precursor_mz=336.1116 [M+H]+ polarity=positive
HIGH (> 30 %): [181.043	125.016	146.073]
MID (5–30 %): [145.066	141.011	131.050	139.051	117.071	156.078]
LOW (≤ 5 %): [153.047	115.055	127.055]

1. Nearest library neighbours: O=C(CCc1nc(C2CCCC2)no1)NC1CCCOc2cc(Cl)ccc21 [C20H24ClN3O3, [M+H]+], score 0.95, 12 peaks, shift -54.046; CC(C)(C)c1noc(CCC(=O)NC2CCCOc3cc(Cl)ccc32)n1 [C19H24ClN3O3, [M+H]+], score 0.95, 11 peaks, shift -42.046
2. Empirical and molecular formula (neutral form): C16H18ClN3O3
3. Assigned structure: Cc1noc(CCC(=O)NC2CCCOc3cc(Cl)ccc32)n1
4. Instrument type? Bruker timsTOF Pro 2
5. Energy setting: stepped 20/40/60 eV
6. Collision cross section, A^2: 183.2
